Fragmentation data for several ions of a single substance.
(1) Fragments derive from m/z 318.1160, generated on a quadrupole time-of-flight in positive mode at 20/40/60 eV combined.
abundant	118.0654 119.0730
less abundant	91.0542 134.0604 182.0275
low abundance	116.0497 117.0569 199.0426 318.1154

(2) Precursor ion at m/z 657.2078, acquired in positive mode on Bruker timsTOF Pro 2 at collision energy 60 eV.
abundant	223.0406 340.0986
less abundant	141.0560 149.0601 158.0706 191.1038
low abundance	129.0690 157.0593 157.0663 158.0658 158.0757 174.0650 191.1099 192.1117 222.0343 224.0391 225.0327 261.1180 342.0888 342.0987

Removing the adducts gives 317.1087 from 318.1160 as [M+H]+; 317.1093 from 657.2078 as [2M+Na]+.
formula: C17H19NO3S
fragments: from the [2M+Na]+ precursor, 340.0986 C17H19NNaO3S+; 223.0406 C9H12NaO3S+; 158.0706 C9H11NaO+
smiles: COc1cc(C)c(C)cc1S(=O)(=O)N1CCc2ccccc21
name: 1-(2-methoxy-4,5-dimethylbenzenesulfonyl)-2,3-dihydro-1H-indole
